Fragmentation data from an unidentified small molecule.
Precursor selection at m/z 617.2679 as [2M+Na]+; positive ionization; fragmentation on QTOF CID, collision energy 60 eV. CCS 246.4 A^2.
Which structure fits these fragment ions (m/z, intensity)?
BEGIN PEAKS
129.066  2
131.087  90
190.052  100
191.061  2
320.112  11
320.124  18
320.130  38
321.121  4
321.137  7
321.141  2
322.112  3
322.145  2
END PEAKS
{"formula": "C15H23NO3S", "smiles": "CCC(CS(=O)(=O)NC1CCCc2ccccc21)OC", "name": "2-methoxy-N-(1,2,3,4-tetrahydronaphthalen-1-yl)butane-1-sulfonamide"}
